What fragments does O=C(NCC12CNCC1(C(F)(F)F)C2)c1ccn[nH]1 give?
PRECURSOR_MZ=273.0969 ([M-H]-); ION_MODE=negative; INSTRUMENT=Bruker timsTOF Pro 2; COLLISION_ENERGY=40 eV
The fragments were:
mass/charge,I(rel),Ion
253.089,141,C11H11F2N4O-
204.054,61,
184.052,46,
165.047,49,C8H6FN2O-
157.059,122,C7H7F2N2-
150.023,52,
145.040,169,C8H5N2O-
130.055,47,
122.036,158,C5H4N3O-
119.061,97,C7H7N2-
117.049,68,
113.015,77,
110.037,999,C4H4N3O-
106.041,221,C5H4N3-
92.026,837,
67.031,785,
Ion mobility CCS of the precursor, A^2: 159.5
